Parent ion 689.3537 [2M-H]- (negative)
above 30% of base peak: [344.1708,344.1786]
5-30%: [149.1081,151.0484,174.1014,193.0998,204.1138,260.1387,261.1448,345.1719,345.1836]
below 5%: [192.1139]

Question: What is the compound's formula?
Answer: C17H23N5O3
Question: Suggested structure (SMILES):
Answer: Cc1noc(C2CC(O)CN2C(=O)c2cc(C3CCCCC3)n[nH]2)n1
Question: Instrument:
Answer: Bruker timsTOF Pro 2
Question: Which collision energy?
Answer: 60 eV
Question: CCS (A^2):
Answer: 260.0
